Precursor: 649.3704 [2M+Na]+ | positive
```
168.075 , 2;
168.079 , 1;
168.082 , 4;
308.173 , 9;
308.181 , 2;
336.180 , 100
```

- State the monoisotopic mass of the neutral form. 313.1903
- From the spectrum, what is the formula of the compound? C17H23N5O
- Molecular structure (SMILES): CC(NC(=O)Cn1nnnc1CCCc1ccccc1)C1CC1
- Which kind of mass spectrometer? Bruker timsTOF Pro 2
- Which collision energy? stepped 20/40/60 eV
- CCS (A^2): 257.0
